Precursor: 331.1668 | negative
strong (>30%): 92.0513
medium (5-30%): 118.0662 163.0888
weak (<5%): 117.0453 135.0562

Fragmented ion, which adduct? [M-H]-
Which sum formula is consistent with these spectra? C18H24N2O4
Predicted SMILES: CCNC(=O)c1ccc(NC(=O)CC2(C(=O)O)CCCCC2)cc1
Instrument: Bruker timsTOF Pro 2
Energy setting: 60 eV
Collision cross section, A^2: 189.2
